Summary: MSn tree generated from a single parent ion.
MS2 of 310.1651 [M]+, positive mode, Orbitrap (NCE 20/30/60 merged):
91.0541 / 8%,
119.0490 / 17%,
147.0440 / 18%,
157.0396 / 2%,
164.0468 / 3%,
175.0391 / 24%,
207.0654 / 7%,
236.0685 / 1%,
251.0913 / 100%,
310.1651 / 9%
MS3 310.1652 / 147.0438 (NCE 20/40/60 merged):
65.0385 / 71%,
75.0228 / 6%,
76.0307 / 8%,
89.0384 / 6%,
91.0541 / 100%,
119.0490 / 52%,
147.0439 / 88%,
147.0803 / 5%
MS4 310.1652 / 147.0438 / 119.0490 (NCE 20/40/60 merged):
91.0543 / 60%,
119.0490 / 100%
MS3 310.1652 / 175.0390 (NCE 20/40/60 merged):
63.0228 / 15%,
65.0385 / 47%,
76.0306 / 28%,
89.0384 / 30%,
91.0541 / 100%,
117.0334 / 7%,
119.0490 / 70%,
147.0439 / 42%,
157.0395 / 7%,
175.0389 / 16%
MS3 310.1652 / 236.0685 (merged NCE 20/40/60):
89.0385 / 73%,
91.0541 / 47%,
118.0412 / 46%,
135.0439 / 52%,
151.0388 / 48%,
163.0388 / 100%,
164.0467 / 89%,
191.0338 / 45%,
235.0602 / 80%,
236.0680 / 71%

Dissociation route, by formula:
C16H24NO5+, minus C7H17NO3 gives C9H7O2+, minus CO gives C8H7O+
C16H24NO5+, minus C6H17NO2 gives C10H7O3+
C16H24NO5+, minus C4H12N gives C12H12O5+
1. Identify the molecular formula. C16H24NO5+
2. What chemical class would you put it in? Phenylpropanoids and polyketides > Cinnamic acids and derivatives > Hydroxycinnamic acids and derivatives
3. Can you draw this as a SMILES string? COc1cc(C=CC(=O)OCC[N+](C)(C)C)cc(OC)c1O
4. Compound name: sinapine iodide
5. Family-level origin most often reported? Brassicaceae
